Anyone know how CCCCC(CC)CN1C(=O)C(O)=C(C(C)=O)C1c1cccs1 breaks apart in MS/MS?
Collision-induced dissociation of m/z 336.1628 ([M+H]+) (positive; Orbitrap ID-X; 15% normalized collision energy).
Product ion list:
strong (>30%): 179.0161 252.1595 294.1524 336.1624
medium (5-30%): 137.0056 154.0497 207.0111 224.1648
